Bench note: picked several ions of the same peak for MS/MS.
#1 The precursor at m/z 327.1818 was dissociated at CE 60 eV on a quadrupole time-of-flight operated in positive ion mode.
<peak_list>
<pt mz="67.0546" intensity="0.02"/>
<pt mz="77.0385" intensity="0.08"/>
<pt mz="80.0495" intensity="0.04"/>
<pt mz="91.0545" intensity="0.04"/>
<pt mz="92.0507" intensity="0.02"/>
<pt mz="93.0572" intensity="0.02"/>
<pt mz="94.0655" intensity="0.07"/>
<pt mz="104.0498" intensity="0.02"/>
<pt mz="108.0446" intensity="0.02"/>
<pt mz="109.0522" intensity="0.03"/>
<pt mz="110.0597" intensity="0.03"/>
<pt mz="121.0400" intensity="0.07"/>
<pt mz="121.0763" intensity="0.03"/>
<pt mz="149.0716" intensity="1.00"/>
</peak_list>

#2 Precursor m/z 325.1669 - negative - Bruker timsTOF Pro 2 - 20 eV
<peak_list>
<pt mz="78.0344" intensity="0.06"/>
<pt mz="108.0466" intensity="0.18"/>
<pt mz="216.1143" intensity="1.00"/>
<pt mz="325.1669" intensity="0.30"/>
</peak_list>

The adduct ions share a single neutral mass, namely 326.1745 from 327.1818 as [M+H]+; 326.1742 from 325.1669 as [M-H]-.
formula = C18H22N4O2
fragments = from the [M-H]- precursor, 216.1143 C12H14N3O-; 108.0466 C6H6NO-; 78.0344 C5H4N-
smiles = O=C(c1[nH]nc2c1CCCC2)N1CCC(OCc2ccncc2)C1
